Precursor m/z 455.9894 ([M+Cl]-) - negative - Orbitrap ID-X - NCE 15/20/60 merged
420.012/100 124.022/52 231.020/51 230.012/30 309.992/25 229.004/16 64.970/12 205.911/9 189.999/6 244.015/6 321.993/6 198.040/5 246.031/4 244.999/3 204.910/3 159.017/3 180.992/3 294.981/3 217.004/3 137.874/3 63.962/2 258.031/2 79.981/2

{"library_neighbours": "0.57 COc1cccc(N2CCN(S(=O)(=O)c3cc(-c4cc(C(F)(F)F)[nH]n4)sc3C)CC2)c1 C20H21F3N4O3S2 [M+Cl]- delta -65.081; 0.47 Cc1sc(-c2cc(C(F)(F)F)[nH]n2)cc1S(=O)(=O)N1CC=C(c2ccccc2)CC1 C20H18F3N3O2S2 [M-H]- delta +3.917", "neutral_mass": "421.0200", "formula": "C15H14F3N3O2S3", "fragments": "420.012 C15H13F3N3O2S3-, 64.970 HO2S-", "groups": "sulfonamide, thiophene, pyrazole, trifluoromethyl", "name": "2-METHYL-N-[2-(THIOPHEN-2-YL)ETHYL]-5-[5-(TRIFLUOROMETHYL)-1H-PYRAZOL-3-YL]THIOPHENE-3-SULFONAMIDE", "smiles": "Cc1sc(-c2cc(C(F)(F)F)[nH]n2)cc1S(=O)(=O)NCCc1cccs1"}
